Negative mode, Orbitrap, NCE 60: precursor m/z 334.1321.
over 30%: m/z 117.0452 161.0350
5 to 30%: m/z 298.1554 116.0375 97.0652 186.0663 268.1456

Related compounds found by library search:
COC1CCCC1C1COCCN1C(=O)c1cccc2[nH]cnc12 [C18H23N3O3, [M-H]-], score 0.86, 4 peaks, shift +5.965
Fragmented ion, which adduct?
[M+Cl]-
Elemental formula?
C17H21N3O2
Write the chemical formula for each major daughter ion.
298.1554 C17H20N3O2-, 268.1456 C16H18N3O-, 186.0663 C10H8N3O-, 117.0452 C7H5N2-, 116.0375 C7H4N2-, 97.0652 C6H9O-
State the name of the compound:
10-(1H-1,3-benzodiazole-4-carbonyl)-7-oxa-10-azaspiro[4.6]undecane
Output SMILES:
O=C(c1cccc2[nH]cnc12)N1CCOCC2(CCCC2)C1
